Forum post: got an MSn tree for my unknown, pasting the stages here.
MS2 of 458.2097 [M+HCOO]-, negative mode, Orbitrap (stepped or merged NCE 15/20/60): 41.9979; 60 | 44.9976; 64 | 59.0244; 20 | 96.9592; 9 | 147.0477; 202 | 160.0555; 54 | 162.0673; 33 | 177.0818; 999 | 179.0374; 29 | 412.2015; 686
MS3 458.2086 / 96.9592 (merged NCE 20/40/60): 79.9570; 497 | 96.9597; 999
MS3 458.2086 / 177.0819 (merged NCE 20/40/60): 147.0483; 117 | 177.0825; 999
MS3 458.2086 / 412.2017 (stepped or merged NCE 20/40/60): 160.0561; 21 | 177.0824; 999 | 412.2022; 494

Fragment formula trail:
C24H29FN3O5-, minus CH2O2 gives C23H27FN3O3-
- Candidate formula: C23H28FN3O3
- Connectivity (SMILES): COc1ccc(C(NC(=O)NCCc2c[nH]c3ccc(F)cc23)C(C)C)cc1OC
